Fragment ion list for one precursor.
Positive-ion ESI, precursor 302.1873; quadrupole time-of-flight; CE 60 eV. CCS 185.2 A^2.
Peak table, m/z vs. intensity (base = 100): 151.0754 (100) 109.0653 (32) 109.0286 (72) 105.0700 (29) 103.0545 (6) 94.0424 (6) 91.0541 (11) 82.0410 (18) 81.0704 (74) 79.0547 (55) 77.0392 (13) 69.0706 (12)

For [M+H]+ the neutral molecule weighs 302.1873 - 1.0073 = 301.1800.
With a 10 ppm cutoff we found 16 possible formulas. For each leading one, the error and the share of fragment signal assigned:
C14H24FN3O3 -0.5 ppm, 99%
C15H28NO3P -2.2 ppm, 99%
C17H23N3O2 +3.3 ppm, 100%
C10H20FN9O +8.4 ppm, 100%
Fragment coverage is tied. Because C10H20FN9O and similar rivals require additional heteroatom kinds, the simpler C17H23N3O2 is chosen (+3.3 ppm; RDBE 8).
Formulas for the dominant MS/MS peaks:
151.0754 C9H11O2+, loss of C8H13N3
109.0653 C7H9O+, loss of C10H15N3O
109.0286 C6H5O2+, loss of C11H19N3
81.0704 C6H9+, loss of C11H15N3O2
79.0547 C6H7+, loss of C11H17N3O2
Matched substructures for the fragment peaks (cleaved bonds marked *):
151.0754 *C(=O)c1cc(C(C)C)oc1C
109.0286 *C(=O)c1cc(*)oc1C
In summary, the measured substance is Cc1oc(C(C)C)cc1C(=O)Nc1cnn(C(C)C2CC2)c1, of composition C17H23N3O2.
